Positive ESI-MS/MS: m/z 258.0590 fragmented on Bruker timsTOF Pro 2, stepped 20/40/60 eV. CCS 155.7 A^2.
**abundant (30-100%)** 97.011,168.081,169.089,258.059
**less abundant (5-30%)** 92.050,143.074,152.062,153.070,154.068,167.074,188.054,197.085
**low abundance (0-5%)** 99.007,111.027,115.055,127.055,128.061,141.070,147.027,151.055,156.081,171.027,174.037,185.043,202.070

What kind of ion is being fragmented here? [M+H-CH3OH]+
Which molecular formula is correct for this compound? C15H15NO3S
Output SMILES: COC(=O)c1cccc(NC(=O)CCc2cccs2)c1
